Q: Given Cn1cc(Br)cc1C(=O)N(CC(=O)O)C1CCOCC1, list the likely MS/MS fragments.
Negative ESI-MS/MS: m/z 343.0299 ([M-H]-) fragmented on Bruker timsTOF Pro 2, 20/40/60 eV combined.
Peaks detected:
(343.0302 1000)(C13H16BrN2O4-)  (299.0404 749)(C12H16BrN2O2-)  (78.9192 605)(Br-)  (157.9616 197)(C5H5BrN-)  (213.9754 129)(C7H7BrN2O-)  (214.9834 97)(C7H8BrN2O-)  (143.9471 83)(C4H3BrN-)  (219.1148 48)(C12H15N2O2-)  (213.9890 34)  (92.0520 22)(C6H6N-)  (251.0216 21)(C11H12BrN2-)
Collision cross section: 247.9
